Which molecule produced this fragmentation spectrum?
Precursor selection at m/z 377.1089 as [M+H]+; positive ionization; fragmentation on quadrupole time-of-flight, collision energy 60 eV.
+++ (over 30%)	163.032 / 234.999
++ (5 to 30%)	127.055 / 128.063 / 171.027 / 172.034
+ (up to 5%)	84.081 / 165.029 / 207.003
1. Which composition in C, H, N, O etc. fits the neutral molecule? C19H21ClN2O2S
2. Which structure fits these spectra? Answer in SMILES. C(C)(=O)NC1CCCN(C(=O)c2cc(C)c(-c3cccc(Cl)c3)s2)C1
